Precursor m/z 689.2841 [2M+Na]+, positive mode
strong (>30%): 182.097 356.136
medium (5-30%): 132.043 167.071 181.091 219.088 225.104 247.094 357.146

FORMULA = C20H19N3O2
SMILES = Cc1cccc(C(NC(=O)c2cc(C3CC3)on2)c2ccccn2)c1
NAME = 5-cyclopropyl-N-[(3-methylphenyl)(pyridin-2-yl)methyl]-1,2-oxazole-3-carboxamide
INSTRUMENT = Bruker timsTOF Pro 2
COLLISION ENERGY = 60 eV
CCS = 275.0
